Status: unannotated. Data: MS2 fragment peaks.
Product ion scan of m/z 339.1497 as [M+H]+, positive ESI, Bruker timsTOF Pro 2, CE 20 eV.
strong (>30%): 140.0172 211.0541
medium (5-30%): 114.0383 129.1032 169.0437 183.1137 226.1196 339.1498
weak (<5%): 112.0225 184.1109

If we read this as [M+H]+, the neutral should be 339.1497 - 1.0073 = 338.1424 Da.
How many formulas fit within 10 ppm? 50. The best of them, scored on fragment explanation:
C15H22N4O3S +3.4 ppm, 100%
C17H20F2N2O3 -5.3 ppm, 100%
C8H22F3N6O3P -5.6 ppm, 100%
C12H20F2N4O5 +6.6 ppm, 100%
Fragment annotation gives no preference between C15H22N4O3S and C17H20F2N2O3; C15H22N4O3S is the formula (+3.4 ppm, RDBE 7).
With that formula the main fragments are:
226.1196 C10H16N3O3+, loss of C5H7NS
211.0541 C9H11N2O2S+, loss of C6H12N2O
183.1137 C9H15N2O2+, loss of C6H8N2OS
169.0437 C7H9N2OS+, loss of C8H14N2O2
140.0172 C6H6NOS+, loss of C9H17N3O2
129.1032 C6H13N2O+, loss of C9H10N2O2S
114.0383 C5H8NS+, loss of C10H15N3O3
Assign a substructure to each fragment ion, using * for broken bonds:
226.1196 *C(=O)NCCC(=O)N1CCN(C(C)=O)CC1
211.0541 *C(=O)CCNC(=O)c1sc(C)nc1C
183.1137 *CCC(=O)N1CCN(C(C)=O)CC1
169.0437 *CNC(=O)c1sc(C)nc1C
Everything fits CC(=O)N1CCN(C(=O)CCNC(=O)c2sc(C)nc2C)CC1, a C15H22N4O3S molecule.
